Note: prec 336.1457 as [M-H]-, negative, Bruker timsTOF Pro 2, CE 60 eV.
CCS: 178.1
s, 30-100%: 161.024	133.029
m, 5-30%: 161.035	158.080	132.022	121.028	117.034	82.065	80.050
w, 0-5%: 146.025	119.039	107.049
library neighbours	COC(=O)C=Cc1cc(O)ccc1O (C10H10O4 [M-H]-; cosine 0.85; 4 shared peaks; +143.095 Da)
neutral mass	337.1525
formula	C17H23NO6
rdbe	7
smiles	COCC1(C(=O)O)CCCN1C(=O)Cc1c(OC)cccc1OC
